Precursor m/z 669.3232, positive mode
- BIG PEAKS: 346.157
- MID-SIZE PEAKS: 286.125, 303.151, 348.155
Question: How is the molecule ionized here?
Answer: [2M+Na]+
Question: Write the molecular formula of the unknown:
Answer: C16H25N3O2S
Question: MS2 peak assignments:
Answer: 303.151 C15H24N2NaOS+
Question: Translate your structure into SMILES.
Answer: CC(C)CCN(C(=O)CC(NC(N)=O)c1cccs1)C1CC1
Question: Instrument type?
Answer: Bruker timsTOF Pro 2
Question: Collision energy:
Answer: 60 eV
Question: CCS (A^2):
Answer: 259.6
